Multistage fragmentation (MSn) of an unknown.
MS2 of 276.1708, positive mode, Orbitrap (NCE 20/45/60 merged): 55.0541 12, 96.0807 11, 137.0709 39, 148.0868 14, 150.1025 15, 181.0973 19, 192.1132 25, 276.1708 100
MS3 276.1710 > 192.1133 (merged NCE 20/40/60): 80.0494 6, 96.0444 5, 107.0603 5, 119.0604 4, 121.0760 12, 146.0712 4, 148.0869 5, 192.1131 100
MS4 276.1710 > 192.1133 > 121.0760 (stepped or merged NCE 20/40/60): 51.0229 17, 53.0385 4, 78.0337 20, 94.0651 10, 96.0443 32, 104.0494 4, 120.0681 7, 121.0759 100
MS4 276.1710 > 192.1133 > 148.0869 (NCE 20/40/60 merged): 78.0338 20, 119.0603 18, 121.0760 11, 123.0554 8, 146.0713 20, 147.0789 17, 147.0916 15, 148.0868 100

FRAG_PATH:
C15H22N3O2+ -(C5H8O)-> C10H14N3O+ -(C3H5NO)-> C7H9N2+
C15H22N3O2+ -(C5H8O)-> C10H14N3O+ -(C2H4O)-> C8H10N3+
ADDUCT	[M+H]+
FORMULA	C15H21N3O2
SMILES	CN(C(=O)CC1CC1)c1ccc(N2CCOCC2)nc1
